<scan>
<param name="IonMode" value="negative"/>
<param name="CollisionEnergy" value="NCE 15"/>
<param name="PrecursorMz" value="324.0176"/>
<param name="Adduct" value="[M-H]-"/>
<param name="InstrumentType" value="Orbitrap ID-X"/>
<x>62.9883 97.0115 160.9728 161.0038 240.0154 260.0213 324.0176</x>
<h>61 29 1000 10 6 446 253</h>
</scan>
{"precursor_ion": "C11H12F2NO4S2-", "formula": "C11H13F2NO4S2", "rdbe": "5", "groups": "carboxylic acid, sulfonamide, piperidine, thiophene", "smiles": "Cc1ccsc1S(=O)(=O)N1CCC(C(=O)O)C(F)(F)C1"}
